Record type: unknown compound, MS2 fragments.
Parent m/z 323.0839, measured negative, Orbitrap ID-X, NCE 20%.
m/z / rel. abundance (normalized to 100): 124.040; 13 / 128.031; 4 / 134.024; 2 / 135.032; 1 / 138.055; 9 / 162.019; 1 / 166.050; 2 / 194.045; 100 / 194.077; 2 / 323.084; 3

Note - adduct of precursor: [M-H]-. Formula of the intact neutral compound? C15H14F2N2O4. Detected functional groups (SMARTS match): amide; alcohol; methoxy; benzene ring; pyridine; aryl fluoride. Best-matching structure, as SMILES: COc1cn(CC(=O)Nc2ccc(F)cc2F)c(CO)cc1=O.
